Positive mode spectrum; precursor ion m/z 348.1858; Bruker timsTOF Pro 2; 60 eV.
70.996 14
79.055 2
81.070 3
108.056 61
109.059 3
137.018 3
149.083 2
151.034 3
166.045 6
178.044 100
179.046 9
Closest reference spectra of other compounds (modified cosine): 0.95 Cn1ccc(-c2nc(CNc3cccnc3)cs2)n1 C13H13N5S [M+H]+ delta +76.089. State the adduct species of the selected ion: [M+H]+. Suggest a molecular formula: C17H25N5OS. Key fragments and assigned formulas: 178.044 C8H8N3S+; 166.045 C7H8N3S+; 151.034 C7H7N2S+. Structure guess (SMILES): Cn1ccc(-c2nc(CN3CCNCCC34CCOCC4)cs2)n1.
